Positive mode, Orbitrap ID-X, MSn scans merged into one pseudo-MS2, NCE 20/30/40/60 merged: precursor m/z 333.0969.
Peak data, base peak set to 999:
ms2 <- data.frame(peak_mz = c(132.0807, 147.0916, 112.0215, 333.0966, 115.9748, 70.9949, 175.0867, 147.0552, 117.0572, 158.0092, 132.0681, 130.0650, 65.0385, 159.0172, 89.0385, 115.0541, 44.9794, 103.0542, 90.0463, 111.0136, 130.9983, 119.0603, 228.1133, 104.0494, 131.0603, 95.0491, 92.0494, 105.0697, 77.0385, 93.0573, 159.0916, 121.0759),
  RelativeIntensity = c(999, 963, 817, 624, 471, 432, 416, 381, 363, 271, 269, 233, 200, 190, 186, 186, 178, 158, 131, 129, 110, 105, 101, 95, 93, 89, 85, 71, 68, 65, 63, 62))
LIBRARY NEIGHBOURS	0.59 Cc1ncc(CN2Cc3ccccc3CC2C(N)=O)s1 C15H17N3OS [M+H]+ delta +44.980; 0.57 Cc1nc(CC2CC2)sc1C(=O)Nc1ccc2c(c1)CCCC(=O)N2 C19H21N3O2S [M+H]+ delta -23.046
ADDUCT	[M]+
CANDIDATE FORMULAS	C16H19N3OS2 (+1.5 ppm), C10H17Cl2N9 (-2.8 ppm), C13H12FN7O3 (-3.4 ppm), C13H17F6NS (-3.4 ppm), C10H21FNO8P (-4.3 ppm); 36 CHNOPSFCl formulas within 5 ppm
FORMULA	C16H19N3OS2
FRAGMENTS	175.0867 C10H11N2O+; 147.0916 C9H11N2+; 147.0552 C8H7N2O+; 132.0807 C9H10N+; 112.0215 C5H6NS+
RDBE	9
SMILES	CSCc1cnc(CNc2ccc3c(c2)CCCC(=O)N3)s1
